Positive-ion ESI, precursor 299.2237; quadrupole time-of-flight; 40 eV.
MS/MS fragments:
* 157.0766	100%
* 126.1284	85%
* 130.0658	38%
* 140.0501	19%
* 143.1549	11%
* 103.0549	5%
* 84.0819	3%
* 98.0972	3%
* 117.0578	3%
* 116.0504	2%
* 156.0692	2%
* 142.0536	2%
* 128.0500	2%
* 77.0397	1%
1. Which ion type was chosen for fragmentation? [M+H]+
2. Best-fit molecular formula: C18H26N4
3. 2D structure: CCCN1CCC(NCc2c[nH]nc2-c2ccccc2)CC1
